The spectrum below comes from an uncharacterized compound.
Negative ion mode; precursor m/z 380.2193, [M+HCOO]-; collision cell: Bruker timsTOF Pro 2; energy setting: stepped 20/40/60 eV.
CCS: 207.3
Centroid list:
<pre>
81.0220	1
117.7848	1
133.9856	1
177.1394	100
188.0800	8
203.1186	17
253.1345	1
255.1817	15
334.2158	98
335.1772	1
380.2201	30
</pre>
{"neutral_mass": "335.2209", "precursor_ion": "C19H30N3O5-", "fragments": "334.2158 C18H28N3O3-, 203.1186 C12H15N2O-, 177.1394 C11H17N2-", "neutral_losses": "CH2O2 (formic acid from the adduct) to 334.2158", "formula": "C18H29N3O3", "rdbe": "6", "groups": "amide; alcohol; piperidine; pyrimidine", "smiles": "CCC(C)c1nc(C)c(CC(=O)N2CCC(O)(CO)CC2)c(C)n1"}
